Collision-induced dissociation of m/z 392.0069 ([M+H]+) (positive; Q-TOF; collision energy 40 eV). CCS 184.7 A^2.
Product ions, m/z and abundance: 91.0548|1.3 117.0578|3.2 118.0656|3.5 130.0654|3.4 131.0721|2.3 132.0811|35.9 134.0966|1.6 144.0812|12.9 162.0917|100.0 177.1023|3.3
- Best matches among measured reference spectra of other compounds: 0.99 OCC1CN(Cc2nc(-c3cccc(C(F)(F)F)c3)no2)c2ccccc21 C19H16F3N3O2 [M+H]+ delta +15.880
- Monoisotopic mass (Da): 390.9990
- Which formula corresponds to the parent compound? C16H14BrN3O2S
- What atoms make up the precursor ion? C16H15BrN3O2S+
- Fragmentation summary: 162.0917 C10H12NO+, 144.0812 C10H10N+, 132.0811 C9H10N+, 130.0654 C9H8N+, 118.0656 C8H8N+
- Assigned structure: OCC1CN(Cc2nc(-c3cc(Br)cs3)no2)c2ccccc21
- Compound: (1-{[3-(4-bromothiophen-2-yl)-1,2,4-oxadiazol-5-yl]methyl}-2,3-dihydro-1H-indol-3-yl)methanol
